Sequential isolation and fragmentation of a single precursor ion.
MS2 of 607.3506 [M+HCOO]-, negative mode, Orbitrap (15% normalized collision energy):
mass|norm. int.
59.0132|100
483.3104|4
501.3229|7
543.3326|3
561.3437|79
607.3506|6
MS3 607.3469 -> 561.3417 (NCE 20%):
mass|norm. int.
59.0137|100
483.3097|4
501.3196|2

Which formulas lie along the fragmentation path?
C33H51O10- -(CH2O2)-> C32H49O8-
Give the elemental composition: C32H50O8. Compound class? Cucurbitacins. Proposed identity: Cucurbitacin IIa. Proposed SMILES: CC(=O)OC(C)(C)CCC(=O)C(C)(O)C1C(O)CC2(C)C3CC=C4C(CC(O)C(O)C4(C)C)C3(C)C(=O)CC12C. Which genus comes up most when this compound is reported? Hemsleya.
